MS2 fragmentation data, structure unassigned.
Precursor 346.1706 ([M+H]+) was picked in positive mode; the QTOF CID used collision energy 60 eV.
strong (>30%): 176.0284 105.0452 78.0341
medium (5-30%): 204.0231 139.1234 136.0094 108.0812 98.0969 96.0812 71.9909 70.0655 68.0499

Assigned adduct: [M+H]+. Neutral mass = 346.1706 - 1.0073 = 345.1633 Da.
We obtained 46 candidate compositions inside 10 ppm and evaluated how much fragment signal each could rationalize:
C14H24FN5O2S -0.4 ppm, 83%
C17H23N5OS +2.9 ppm, 98%
C14H21F2N5O3 +6.0 ppm, 90%
C14H27N5OS2 -6.9 ppm, 83%
Record: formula C17H23N5OS; mass accuracy +2.9 ppm; RDBE 9; chosen by fragment support.
Major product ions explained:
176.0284 C8H6N3S+, loss of C9H18N2O
139.1234 C8H15N2+, loss of C9H9N3OS
136.0094 C6H4N2S+, loss of C11H20N3O
108.0812 C7H10N+, loss of C10H14N4OS
98.0969 C6H12N+, loss of C11H12N4OS
78.0341 C5H4N+, loss of C12H20N4OS
70.0655 C4H8N+, loss of C13H16N4OS; pyrrolinium (proline/pyrrolidine immonium)
Parts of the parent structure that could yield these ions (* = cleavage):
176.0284 *c1csc(Nc2ccccn2)n1
139.1234 *N(CC)C1CCN(CC)C1
98.0969 *C1CCN(CC)C1
78.0341 *c1ccccn1
The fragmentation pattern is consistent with CCN1CCC(N(CC)C(=O)c2csc(Nc3ccccn3)n2)C1, formula C17H23N5OS.
